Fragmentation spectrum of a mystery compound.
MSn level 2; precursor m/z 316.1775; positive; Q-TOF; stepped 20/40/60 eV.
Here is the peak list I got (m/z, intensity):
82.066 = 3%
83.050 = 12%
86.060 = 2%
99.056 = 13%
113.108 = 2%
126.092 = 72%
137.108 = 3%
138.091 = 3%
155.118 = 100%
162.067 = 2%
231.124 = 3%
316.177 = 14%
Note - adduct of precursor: [M+H]+. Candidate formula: C16H21N5O2. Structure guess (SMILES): Cc1ccnc(-c2noc(CN3CCNC(=O)CC3(C)C)n2)c1. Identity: 7,7-dimethyl-1-{[3-(4-methylpyridin-2-yl)-1,2,4-oxadiazol-5-yl]methyl}-1,4-diazepan-5-one.
